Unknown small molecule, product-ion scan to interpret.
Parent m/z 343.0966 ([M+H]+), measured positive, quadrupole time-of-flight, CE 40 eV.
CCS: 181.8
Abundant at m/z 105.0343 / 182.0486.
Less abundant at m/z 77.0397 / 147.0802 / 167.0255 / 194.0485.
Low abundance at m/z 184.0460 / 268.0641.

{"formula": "C17H15ClN4O2", "groups": "amide, benzene ring, imidazole, aryl chloride", "smiles": "Cn1c(NC(=O)CNC(=O)c2ccccc2)nc2cc(Cl)ccc21"}
